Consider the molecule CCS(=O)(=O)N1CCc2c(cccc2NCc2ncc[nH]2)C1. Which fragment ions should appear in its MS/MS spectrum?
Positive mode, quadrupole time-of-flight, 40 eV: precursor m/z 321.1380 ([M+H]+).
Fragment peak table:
{"mz": [81.045, 119.073, 120.080, 132.081, 147.092, 159.092, 198.103, 199.110, 239.085, 321.138], "intensity": [1.00, 0.06, 0.07, 0.34, 0.39, 0.09, 0.29, 0.20, 0.06, 0.08], "annotation": ["C4H5N2+", "C8H9N+", "C8H10N+", "C9H10N+", "C9H11N2+", "C10H11N2+", "C12H12N3+", "", "C11H15N2O2S+", "C15H21N4O2S+"]}
Collision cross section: 167.0
